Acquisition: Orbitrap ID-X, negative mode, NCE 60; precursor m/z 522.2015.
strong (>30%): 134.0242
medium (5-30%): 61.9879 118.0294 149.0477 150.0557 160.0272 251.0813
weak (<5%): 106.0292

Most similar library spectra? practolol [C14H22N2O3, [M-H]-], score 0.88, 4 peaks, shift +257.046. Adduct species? [M-H]-. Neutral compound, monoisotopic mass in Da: 523.2107. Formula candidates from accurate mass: C22H37NO11S (+0.1 ppm), C21H35F2N5O4S2 (-2.1 ppm), C26H32ClF6NO (+2.1 ppm), C31H29N3O5 (-3.7 ppm); 167 CHNOPSFCl formulas within 5 ppm. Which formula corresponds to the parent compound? C31H29N3O5. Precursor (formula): C31H28N3O5-. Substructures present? amide; lactam; phenol; methoxy; aniline nitrogen; benzene ring. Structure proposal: COc1ccc(C2Nc3cccc(O)c3C(=O)N2Cc2ccccc2)cc1COc1ccc(NC(C)=O)cc1.
